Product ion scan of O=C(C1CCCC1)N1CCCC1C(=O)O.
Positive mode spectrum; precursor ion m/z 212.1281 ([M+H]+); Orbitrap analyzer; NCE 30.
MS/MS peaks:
mz,intensity
41.038,3
69.070,100
70.065,43
97.064,10
116.070,81
